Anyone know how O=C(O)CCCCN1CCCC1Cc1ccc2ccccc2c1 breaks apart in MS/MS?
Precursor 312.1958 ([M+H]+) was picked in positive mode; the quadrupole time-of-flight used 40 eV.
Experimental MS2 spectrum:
strong (>30%): 170.118 141.070
medium (5-30%): 70.066 101.061 84.082 167.086 83.050 165.071 112.076
weak (<5%): 153.071 180.094 166.078 195.118 312.197 115.055 130.086
